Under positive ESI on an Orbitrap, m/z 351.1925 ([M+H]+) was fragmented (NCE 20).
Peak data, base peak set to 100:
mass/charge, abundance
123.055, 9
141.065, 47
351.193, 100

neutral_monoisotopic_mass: 350.1855. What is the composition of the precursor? C19H23N6O+. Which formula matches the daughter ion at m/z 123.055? C6H7N2O+. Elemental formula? C19H22N6O. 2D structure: Cc1cc(C(=O)N2CCC(c3nc(-c4ccccc4)n[nH]3)CC2)nn1C.
